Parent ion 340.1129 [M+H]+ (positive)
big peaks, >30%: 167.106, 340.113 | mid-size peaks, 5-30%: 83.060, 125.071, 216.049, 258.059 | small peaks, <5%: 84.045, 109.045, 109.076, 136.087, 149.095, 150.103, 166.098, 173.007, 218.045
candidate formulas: C15H18FN3O3S (+1.0 ppm), C18H14F5N (+2.9 ppm), C15H13N7O3 (-7.0 ppm); 72 CHNOPSFCl formulas within 10 ppm
formula: C15H18FN3O3S
fragments: 216.049 C9H11FNO2S+, 125.071 C6H9N2O+, 83.060 C4H7N2+
rdbe: 8
smiles: Cc1c(F)cccc1S(=O)(=O)N1CCOC(c2cnn(C)c2)C1
instrument: Bruker timsTOF Pro 2
collision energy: 20 eV
ccs: 174.6
